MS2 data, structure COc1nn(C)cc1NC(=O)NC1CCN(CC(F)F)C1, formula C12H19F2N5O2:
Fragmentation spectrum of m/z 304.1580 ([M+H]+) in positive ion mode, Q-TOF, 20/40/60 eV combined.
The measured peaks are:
151.1047 100; 134.0781 92; 92.0313 19; 304.1587 16; 128.0824 9;
126.0667 7; 177.0839 6; 132.0623 6; 94.0470 4; 65.0205 3;
83.0736 2
